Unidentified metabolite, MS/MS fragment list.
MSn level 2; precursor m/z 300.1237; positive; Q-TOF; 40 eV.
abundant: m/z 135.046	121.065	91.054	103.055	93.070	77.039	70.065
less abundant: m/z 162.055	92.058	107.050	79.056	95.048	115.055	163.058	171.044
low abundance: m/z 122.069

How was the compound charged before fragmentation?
[M+H]+
What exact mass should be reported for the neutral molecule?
299.1158
Molecular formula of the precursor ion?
C17H18NO4+
Formula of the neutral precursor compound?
C17H17NO4
Index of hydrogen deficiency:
10
Inferred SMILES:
O=C(O)c1cccc(CC(=O)N2CCCC2c2ccco2)c1
Substance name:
3-{2-[2-(furan-2-yl)pyrrolidin-1-yl]-2-oxoethyl}benzoic acid
